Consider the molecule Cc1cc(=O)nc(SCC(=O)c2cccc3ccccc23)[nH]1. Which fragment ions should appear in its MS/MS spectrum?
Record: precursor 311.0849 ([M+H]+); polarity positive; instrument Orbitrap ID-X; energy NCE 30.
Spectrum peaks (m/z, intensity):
s >30%: 155.049 [C11H7O+]	141.070 [C11H9+]	155.028 [C6H7N2OS+] | m 5-30%: 96.045	183.023	293.075 [C17H13N2OS+]	143.028 [C5H7N2OS+]	311.086 [C17H15N2O2S+] | w <5%: 210.038	169.065 [C12H9O+]	109.040 [C5H5N2O+]
